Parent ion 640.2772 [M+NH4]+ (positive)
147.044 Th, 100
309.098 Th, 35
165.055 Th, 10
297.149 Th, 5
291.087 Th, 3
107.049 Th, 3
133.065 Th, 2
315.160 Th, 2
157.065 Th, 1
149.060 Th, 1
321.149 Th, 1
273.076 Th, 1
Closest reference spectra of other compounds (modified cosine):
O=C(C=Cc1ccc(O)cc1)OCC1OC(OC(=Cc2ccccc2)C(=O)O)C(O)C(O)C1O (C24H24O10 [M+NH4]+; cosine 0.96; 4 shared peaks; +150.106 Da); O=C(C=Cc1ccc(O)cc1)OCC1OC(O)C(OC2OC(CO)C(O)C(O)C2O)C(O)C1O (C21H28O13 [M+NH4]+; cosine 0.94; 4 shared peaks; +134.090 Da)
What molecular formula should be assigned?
C34H38O11
Are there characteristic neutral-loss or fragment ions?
147.044 = coumaroyl acylium, 107.049 = hydroxybenzyl
rdbe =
16
Candidate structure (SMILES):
O=C(CCc1ccc(O)cc1)CC(CCc1ccc(O)cc1)OC1OC(COC(=O)C=Cc2ccc(O)cc2)C(O)C(O)C1O
Instrument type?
Orbitrap ID-X
Energy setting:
NCE 20%
